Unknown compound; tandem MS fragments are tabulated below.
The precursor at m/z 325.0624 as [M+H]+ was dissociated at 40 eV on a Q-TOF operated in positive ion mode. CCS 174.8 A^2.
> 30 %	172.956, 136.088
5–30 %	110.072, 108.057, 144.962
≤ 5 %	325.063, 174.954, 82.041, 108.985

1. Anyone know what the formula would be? C14H14Cl2N4O
2. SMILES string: CC(NC(=O)c1ccc(Cl)cc1Cl)c1nnc2n1CCC2
